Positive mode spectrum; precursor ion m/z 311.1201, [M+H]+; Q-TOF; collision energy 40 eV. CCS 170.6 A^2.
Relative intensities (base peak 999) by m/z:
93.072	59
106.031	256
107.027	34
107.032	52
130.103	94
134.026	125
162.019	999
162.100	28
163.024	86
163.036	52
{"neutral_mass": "310.1129", "formula": "C15H16F2N2O3", "fragments": "162.019 C8H4NO3+; 130.103 C7H13FN+", "name": "N-[(4,4-difluorocyclohexyl)methyl]-2-oxo-2,3-dihydro-1,3-benzoxazole-4-carboxamide", "smiles": "O=C(NCC1CCC(F)(F)CC1)c1cccc2oc(=O)[nH]c12"}
